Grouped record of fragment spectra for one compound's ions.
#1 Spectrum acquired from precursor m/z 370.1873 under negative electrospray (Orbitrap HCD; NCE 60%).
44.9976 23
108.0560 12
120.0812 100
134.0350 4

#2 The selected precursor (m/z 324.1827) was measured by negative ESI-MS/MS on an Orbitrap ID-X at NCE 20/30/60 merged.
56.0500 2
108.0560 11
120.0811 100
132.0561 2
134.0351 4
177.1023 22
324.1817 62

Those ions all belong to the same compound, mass 325.1891 from 370.1873 as [M+HCOO]-; 325.1900 from 324.1827 as [M-H]-.
1. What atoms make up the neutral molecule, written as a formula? C18H23N5O
2. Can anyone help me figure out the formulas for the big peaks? from the [M-H]- precursor, 177.1023 C10H13N2O-; 120.0811 C8H10N-; 108.0560 C5H6N3-
3. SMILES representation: Cc1cc(C)cc(NC(=O)N(C)C2CN(c3ccc(C)nn3)C2)c1
4. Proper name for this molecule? 1-(3,5-dimethylphenyl)-3-methyl-3-[1-(6-methylpyridazin-3-yl)azetidin-3-yl]urea
